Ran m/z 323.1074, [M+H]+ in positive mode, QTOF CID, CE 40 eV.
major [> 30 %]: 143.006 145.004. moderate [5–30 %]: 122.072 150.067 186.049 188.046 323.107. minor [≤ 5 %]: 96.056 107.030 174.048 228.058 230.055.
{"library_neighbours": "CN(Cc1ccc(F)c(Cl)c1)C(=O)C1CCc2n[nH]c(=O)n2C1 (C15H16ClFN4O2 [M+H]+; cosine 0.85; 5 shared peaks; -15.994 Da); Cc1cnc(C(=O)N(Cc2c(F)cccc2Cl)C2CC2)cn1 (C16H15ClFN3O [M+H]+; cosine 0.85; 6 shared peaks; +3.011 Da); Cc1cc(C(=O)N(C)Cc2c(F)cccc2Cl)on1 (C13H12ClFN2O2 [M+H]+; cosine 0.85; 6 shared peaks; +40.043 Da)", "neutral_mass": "322.0997", "formula": "C15H16ClFN4O", "fragments": "186.049 C9H10ClFN+, 150.067 C7H8N3O+, 143.006 C7H5ClF+", "smiles": "CN(Cc1cc(Cl)ccc1F)C(=O)C1CCc2nncn2C1"}
